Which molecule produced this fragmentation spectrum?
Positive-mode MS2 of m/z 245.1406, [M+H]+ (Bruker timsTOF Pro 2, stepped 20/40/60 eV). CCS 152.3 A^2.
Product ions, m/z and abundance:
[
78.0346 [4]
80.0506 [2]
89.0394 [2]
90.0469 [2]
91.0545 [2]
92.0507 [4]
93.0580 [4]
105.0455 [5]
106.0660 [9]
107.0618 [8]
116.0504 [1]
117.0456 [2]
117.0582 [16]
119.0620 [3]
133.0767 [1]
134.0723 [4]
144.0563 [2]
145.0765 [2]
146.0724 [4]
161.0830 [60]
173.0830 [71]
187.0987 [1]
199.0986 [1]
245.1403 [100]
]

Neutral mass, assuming [M+H]+: 245.1406 - 1.0073 = 244.1333 Da.
Note: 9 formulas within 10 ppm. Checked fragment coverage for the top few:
C10H17FN4O2 -0.9 ppm, 19%
C11H21N2O2P -3.0 ppm, 12%
C13H16N4O +3.7 ppm, 90%
C8H16F4N4 +9.1 ppm, 38%
Note: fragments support C13H16N4O best. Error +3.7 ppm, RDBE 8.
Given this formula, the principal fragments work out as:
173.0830 C9H9N4+, loss of C4H8O
161.0830 C8H9N4+, loss of C5H8O
146.0724 C8H8N3+, loss of C5H9NO
134.0723 C7H8N3+, loss of C6H9NO
107.0618 C6H7N2+, loss of C7H10N2O
105.0455 C6H5N2+, loss of C7H12N2O
78.0346 C5H4N+, loss of C8H13N3O
Thus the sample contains N-(oxan-4-yl)-3-(pyridin-2-yl)-1H-pyrazol-4-amine (C13H16N4O), drawn as c1ccc(-c2n[nH]cc2NC2CCOCC2)nc1.
